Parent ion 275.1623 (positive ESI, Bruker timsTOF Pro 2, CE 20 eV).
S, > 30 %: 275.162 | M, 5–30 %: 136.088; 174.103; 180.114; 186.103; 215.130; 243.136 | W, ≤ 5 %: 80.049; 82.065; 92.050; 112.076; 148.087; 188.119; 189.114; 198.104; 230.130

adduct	[M+H]+
formula	C13H18N6O
smiles	n1c(N2CC(OC)C(c3c[nH]nn3)C2)ncc(C)c1C
